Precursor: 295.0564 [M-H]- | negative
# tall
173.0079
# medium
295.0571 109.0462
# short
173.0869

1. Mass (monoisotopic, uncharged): 296.0631
2. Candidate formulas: C13H13FN2O3S (+2.0 ppm), C10H18Cl2N4S (+2.5 ppm), C12H12N2O7 (-2.6 ppm), C12H18ClFO3S (-4.2 ppm), C8H16N4O4S2 (+8.0 ppm); 58 CHNOPSFCl formulas within 10 ppm
3. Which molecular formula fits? C13H13FN2O3S
4. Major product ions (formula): 173.0079 C7H6FO2S-, 109.0462 C7H6F-
5. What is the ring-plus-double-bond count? 8
6. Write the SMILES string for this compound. Cc1ccc(S(=O)(=O)Nc2nocc2C2CC2)cc1F
7. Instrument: Bruker timsTOF Pro 2
8. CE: 20 eV
9. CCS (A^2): 166.4
